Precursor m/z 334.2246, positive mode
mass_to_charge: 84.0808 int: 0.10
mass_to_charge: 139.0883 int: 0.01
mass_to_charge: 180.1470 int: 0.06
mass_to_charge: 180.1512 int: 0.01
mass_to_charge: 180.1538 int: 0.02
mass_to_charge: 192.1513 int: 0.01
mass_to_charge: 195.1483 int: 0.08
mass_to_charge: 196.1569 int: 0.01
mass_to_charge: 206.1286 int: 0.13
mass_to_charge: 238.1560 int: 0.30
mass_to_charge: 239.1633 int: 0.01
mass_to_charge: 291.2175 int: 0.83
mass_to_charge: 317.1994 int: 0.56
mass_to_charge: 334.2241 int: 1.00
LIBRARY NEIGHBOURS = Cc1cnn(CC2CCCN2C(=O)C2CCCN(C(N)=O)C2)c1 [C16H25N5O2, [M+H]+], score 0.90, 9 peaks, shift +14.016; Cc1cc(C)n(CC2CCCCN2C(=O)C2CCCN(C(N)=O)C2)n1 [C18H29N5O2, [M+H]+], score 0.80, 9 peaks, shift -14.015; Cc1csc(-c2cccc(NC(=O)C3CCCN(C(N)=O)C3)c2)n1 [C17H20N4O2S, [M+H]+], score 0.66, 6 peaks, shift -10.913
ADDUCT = [M+H]+
NEUTRAL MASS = 333.2165
CANDIDATE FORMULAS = C17H27N5O2 (+2.5 ppm), C12H27F4N5O (+6.5 ppm), C14H31N5O2S (-7.6 ppm), C14H28F5N3 (-9.0 ppm), C15H26F3N5 (+9.9 ppm); 13 CHNOPSFCl formulas within 10 ppm
FORMULA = C17H27N5O2
GROUPS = amide; urea; piperidine; pyrrolidine; pyrazole
SMILES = Cc1cc(C)n(CC2CCCN2C(=O)C2CCCN(C(N)=O)C2)n1
INSTRUMENT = Bruker timsTOF Pro 2
COLLISION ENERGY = 20 eV
CCS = 177.6
